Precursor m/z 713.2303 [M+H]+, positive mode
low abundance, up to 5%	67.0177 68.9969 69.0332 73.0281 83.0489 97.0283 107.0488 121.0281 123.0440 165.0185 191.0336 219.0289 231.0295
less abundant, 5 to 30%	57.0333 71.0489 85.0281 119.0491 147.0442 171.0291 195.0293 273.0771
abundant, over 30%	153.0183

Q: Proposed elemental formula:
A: C32H40O18
Q: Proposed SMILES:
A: c12c(O)cc(OC3OC(COC4OCC(O)C(O)C4O)C(O)C(O)C3OC3OC(C)C(O)C(O)C3O)cc1OC(c1ccc(O)cc1)CC2=O
Q: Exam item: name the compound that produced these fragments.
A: Theaflavanoside II
Q: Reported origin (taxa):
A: Camellia sinensis
Q: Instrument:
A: Orbitrap ID-X
Q: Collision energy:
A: NCE 60
